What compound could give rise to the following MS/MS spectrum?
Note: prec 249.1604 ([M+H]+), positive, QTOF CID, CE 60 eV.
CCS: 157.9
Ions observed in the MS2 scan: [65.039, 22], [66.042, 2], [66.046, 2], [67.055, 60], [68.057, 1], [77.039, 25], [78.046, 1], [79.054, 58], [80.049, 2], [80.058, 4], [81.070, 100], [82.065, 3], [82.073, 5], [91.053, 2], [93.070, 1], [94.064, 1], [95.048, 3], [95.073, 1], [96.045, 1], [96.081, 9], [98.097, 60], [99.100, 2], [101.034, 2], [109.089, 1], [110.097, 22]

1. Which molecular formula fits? C14H20N2O2
2. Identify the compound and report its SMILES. O=C(C1CC=CC1)N1CC(=O)NC2CCCCC21
